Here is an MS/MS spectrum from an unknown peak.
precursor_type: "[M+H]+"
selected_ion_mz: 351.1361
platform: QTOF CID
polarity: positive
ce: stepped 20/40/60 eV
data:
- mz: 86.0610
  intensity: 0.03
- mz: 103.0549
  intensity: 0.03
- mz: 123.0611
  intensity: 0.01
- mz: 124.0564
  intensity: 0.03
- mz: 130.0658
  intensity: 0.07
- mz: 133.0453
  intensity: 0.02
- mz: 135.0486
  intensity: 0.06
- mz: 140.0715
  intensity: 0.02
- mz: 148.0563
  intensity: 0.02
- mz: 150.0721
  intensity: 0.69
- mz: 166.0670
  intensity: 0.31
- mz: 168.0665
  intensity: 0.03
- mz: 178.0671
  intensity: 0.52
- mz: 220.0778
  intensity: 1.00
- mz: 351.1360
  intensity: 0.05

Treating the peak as [M+H]+ leaves a neutral of 351.1361 - 1.0073 = 350.1288 Da.
82 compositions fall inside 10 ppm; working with C17H19FN2O5 (+2.9 ppm; RDBE 9).
Product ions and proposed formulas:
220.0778 C12H11FNO2+, loss of C5H9NO3
178.0671 C10H9FNO+, loss of C7H11NO4
166.0670 C9H9FNO+, loss of C8H11NO4
150.0721 C9H9FN+, loss of C8H11NO5
135.0486 C8H6FN+, loss of C9H14NO5
Annotation: O=C(O)C1COCCN1C(=O)CCN1C(=O)CCc2cc(F)ccc21, C17H19FN2O5
